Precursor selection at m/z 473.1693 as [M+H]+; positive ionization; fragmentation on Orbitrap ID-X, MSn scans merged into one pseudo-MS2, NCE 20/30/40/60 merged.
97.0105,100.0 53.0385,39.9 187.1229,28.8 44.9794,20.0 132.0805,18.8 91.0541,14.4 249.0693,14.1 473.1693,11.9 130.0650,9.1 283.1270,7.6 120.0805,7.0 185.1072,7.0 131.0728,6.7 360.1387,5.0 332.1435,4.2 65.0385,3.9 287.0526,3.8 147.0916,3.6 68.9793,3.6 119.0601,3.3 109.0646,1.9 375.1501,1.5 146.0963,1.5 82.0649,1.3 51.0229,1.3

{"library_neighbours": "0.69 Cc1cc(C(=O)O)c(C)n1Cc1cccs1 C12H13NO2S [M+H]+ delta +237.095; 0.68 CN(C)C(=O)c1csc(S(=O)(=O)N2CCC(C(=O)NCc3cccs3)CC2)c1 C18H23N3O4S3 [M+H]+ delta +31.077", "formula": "C23H28N4O3S2", "precursor_ion": "C23H29N4O3S2+", "fragments": "249.0693 C12H13N2O2S+; 187.1229 C12H15N2+; 97.0105 C5H5S+; 91.0541 C7H7+; 53.0385 C4H5+", "smiles": "Cc1ccc(-n2nc(C)c(S(=O)(=O)N3CCC(C(=O)NCc4cccs4)CC3)c2C)cc1"}
